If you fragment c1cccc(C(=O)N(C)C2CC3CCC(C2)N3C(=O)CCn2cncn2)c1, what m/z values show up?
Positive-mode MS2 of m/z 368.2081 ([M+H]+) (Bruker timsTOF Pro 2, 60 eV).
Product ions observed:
m/z 67.054 : 0.05 C5H7+ / 68.049 : 0.02 C4H6N+ / 70.040 : 0.05 C2H4N3+ / 72.045 : 0.05 C3H6NO+ / 77.039 : 0.61 C6H5+ / 82.065 : 0.06 C5H8N+ / 91.054 : 0.17 C7H7+ / 93.070 : 0.16 C7H9+ / 94.068 : 0.05 / 105.034 : 1.00 C7H5O+ / 110.097 : 0.35 C7H12N+ / 118.065 : 0.04 C8H8N+ / 122.097 : 0.03 C8H12N+ / 124.051 : 0.02 C5H6N3O+ / 134.097 : 0.02 C9H12N+ / 136.076 : 0.09 C8H10NO+
CCS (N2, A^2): 184.8
